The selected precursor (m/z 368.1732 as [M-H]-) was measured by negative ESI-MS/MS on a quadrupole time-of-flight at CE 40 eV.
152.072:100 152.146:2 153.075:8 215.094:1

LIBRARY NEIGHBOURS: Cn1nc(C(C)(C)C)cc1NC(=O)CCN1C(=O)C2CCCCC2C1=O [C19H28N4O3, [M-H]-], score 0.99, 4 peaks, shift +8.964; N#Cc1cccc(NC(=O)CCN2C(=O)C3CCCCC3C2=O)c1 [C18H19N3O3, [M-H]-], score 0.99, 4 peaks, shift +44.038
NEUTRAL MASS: 369.1801
FORMULA: C19H23N5O3
SMILES: Cc1nn(C)c2ncc(NC(=O)CCN3C(=O)C4CCCCC4C3=O)cc12
